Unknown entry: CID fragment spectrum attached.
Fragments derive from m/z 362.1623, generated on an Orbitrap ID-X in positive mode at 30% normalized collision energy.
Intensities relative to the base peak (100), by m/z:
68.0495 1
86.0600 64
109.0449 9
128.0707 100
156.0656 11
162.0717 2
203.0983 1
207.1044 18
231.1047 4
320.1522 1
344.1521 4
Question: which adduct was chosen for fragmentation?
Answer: [M+H]+
Question: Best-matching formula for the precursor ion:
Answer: C17H21FN5O3+
Question: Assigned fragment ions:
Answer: 207.1044 C10H12FN4+, 156.0656 C7H10NO3+, 128.0707 C6H10NO2+, 109.0449 C7H6F+, 86.0600 C4H8NO+
Question: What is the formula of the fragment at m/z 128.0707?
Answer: C6H10NO2+
Question: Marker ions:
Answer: 109.0449 = fluorobenzyl
Question: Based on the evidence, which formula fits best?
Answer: C17H20FN5O3
Question: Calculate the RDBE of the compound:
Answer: 10
Question: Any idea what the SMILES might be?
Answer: CC(=O)N1CC(O)CC1C(=O)Nc1nnn(Cc2ccccc2F)c1C
